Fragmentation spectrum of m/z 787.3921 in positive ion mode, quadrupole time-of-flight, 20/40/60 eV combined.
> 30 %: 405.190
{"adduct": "[2M+Na]+", "neutral_mass": "382.2005", "formula": "C21H26N4O3"}
